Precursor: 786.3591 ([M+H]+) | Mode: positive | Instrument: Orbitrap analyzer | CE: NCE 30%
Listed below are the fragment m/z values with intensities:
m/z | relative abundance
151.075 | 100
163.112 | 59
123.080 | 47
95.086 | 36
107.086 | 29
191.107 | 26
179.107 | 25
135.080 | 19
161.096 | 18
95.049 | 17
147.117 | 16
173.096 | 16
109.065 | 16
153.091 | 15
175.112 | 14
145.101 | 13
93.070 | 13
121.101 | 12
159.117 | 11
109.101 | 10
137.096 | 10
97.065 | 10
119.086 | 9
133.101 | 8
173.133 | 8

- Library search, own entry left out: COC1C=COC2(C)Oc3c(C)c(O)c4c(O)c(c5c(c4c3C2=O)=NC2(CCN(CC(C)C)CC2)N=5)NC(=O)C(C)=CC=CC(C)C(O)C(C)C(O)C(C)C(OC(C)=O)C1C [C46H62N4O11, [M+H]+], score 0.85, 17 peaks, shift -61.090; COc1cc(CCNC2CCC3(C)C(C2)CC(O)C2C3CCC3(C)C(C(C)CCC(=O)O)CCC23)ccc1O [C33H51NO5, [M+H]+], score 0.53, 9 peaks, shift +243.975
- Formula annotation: C43H51N3O11
- Report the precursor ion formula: C43H52N3O11+
- Which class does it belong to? Macrolactams
- What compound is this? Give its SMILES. c1c(C)ccn2c1nc1c3c4c5c(C)c(O)c3c(O)c(c12)NC(=O)C(C)=CC=CC(C)C(O)C(C)C(O)C(C)C(OC(C)=O)C(C)C(OC)C=COC(C)(O5)C4=O
- What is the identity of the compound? Rifaximin
